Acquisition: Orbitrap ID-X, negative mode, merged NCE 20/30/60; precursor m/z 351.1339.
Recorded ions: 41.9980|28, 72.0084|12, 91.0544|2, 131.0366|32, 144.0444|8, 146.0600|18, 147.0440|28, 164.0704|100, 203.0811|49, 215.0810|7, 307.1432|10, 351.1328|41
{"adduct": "[M-H]-", "precursor_ion": "C20H19N2O4-", "fragments": "307.1432 C19H19N2O2-; 203.0811 C11H11N2O2-; 164.0704 C9H10NO2-; 147.0440 C9H7O2-; 146.0600 C9H8NO-; 131.0366 C8H5NO-; 72.0084 C2H2NO2-; 41.9980 CNO-", "neutral_losses": "CO2 (carbon dioxide) to 307.1432", "diagnostic_ions": "41.9980 = cyanate", "formula": "C20H20N2O4", "class": "Amino acids, peptides, and analogues", "smiles": "COc1ccc2c(ccn2CC(=O)NC(Cc2ccccc2)C(=O)O)c1"}
